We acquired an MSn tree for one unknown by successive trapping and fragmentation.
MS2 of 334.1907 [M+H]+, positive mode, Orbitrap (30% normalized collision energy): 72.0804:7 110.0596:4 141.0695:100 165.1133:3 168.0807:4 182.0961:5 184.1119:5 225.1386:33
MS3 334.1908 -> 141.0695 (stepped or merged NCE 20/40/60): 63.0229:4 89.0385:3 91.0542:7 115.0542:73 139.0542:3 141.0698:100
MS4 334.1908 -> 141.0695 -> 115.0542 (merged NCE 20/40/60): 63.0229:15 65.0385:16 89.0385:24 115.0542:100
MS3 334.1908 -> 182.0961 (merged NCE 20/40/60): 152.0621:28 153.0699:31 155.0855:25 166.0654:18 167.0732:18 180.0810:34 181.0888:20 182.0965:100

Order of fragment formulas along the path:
C21H24N3O+ -(C10H15N3O)-> C11H9+ -(C2H2)-> C9H7+
C21H24N3O+ -(C8H12N2O)-> C13H12N+
Formula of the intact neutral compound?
C21H23N3O
Which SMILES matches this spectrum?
c1ccc(CN2CCN(N=C(C)c3ccco3)CC2)c2ccccc12
Q: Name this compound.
N-[(E)-1-(2-furyl)ethylidene]-4-(1-naphthylmethyl)-1-piperazinamine
